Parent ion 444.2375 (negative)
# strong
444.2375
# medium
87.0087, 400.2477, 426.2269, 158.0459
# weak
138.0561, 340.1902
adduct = [M-H]-
formula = C25H35NO6
smiles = O=C(O)C(C)(O)CC1NC(=O)C(=C(O)C2C(C(C)=CC)C=CC3CC(C)CC(C)C32)C1=O
instrument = Orbitrap ID-X
collision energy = NCE 20%
